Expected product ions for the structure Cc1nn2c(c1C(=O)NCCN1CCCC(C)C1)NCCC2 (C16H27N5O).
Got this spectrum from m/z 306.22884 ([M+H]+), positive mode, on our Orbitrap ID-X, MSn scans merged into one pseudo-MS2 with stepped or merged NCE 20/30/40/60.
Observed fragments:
306.22938 24
207.12420 100
169.13362 37
164.08191 78
163.09792 42
138.10252 21
136.05058 30
135.06655 23
126.12765 5
110.07117 20
109.03963 4
108.05560 4
106.03994 3
99.05526 8
69.04467 16
67.02902 6
56.04945 3
55.05421 9
45.03355 4
42.03386 12
